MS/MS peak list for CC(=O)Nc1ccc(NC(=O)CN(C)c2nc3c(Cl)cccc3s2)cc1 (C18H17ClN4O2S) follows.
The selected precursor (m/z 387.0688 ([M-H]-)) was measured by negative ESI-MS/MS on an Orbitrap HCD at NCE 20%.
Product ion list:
Abundant: 387.0680
Less abundant: 167.9673, 175.0504, 211.0092
